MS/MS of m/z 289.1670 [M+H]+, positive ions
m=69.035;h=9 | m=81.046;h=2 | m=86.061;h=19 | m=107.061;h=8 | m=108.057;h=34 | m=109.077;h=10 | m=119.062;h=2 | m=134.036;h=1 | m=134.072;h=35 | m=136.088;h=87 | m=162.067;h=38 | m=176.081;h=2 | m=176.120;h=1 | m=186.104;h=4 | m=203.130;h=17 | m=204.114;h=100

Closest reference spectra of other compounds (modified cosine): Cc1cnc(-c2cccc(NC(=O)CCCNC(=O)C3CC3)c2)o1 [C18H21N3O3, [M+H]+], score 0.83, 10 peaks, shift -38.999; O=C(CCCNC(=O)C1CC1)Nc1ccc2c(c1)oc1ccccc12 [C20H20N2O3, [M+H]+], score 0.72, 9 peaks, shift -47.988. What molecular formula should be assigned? C15H20N4O2. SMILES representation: O=C(CCCNC(=O)C1CC1)Nc1cnc(C2CC2)nc1. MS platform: Bruker timsTOF Pro 2. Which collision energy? 40 eV. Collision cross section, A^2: 174.4.
